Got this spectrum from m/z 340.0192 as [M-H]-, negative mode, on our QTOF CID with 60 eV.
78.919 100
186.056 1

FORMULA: C14H16BrNO4
FRAGMENTS: 78.919 Br-
DIAGNOSTIC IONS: 78.919 = bromide
SMILES: COc1ccc(Br)c(C(=O)NC2(C(=O)O)CCCC2)c1
